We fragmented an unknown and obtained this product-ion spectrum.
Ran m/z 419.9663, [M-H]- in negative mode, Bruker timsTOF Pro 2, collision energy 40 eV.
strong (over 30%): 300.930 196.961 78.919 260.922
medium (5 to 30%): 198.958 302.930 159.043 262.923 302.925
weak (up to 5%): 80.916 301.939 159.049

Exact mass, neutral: 420.9732
Best-matching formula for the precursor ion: C16H11BrN3O4S-
Determine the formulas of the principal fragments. 260.922 C8H6BrO3S-; 196.961 C8H6BrO-; 78.919 Br-
Which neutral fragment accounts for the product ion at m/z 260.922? C8H5N3O
From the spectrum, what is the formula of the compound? C16H12BrN3O4S
Hydrogen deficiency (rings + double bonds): 12
Present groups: aniline nitrogen, sulfonamide, benzene ring, aryl bromide
Top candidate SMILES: O=S(=O)(Nc1nnc(-c2ccccc2)o1)c1cc(Br)cc2c1OCC2
